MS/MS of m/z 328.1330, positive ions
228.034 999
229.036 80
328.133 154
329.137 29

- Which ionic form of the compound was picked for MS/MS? [M+H]+
- What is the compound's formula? C14H21N3O4S
- Parent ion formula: C14H22N3O4S+
- Elucidated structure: O=S(=O)(NC)c1cc(C(=O)N2CCNC(C)C2)ccc1OC
- Putative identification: 2-methoxy-N-methyl-5-(3-methylpiperazine-1-carbonyl)benzene-1-sulfonamide
- Which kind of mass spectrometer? Bruker timsTOF Pro 2
- Energy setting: 20 eV
- CCS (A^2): 200.1
